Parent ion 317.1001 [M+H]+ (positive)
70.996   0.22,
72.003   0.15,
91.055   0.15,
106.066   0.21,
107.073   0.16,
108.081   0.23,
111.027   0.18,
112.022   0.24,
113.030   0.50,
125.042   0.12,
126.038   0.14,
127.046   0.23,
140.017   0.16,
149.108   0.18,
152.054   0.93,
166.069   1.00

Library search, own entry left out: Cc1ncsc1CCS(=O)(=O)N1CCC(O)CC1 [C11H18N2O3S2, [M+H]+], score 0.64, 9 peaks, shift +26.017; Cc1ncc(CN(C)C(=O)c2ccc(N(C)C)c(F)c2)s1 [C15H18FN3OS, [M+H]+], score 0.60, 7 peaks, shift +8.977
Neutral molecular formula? C13H20N2O3S2
In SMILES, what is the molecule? Cc1nc(C)c(C(=O)NCC2(CS(C)(=O)=O)CCC2)s1
Can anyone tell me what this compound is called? N-{[1-(methanesulfonylmethyl)cyclobutyl]methyl}-2,4-dimethyl-1,3-thiazole-5-carboxamide
MS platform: Bruker timsTOF Pro 2
Energy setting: 60 eV
Collision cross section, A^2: 171.4
